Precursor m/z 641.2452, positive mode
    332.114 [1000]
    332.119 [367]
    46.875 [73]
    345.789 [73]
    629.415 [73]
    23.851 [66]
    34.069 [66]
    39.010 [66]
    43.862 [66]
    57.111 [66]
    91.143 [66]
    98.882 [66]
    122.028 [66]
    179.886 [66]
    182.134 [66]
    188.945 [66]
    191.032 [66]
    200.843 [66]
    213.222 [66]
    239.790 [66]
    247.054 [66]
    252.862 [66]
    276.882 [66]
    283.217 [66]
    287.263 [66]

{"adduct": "[2M+Na]+", "formula": "C18H16FN3O", "precursor_ion": "C36H32F2N6NaO2+", "fragments": "39.010 C2HN+", "smiles": "Cc1nc2c(C(=O)NC3CC3c3ccc(F)cc3)cccc2[nH]1", "instrument": "Bruker timsTOF Pro 2", "collision_energy": "20 eV", "ccs": "241.7"}
